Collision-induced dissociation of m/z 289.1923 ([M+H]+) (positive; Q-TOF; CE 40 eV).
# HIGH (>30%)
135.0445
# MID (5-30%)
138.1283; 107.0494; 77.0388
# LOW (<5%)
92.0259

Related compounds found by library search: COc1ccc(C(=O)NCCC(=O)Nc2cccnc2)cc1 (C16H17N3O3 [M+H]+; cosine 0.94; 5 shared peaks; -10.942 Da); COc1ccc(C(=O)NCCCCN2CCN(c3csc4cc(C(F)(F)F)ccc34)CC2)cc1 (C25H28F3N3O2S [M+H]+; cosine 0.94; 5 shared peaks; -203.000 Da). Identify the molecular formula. C17H24N2O2. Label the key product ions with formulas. 138.1283 C9H16N+, 135.0445 C8H7O2+, 107.0494 C7H7O+, 77.0388 C6H5+. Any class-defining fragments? 135.0445 = methylenedioxybenzyl or methoxybenzoyl; 77.0388 = phenyl. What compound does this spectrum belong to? N-[(1-cyclopropylpiperidin-4-yl)methyl]-4-methoxybenzamide. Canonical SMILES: COc1ccc(C(=O)NCC2CCN(C3CC3)CC2)cc1.
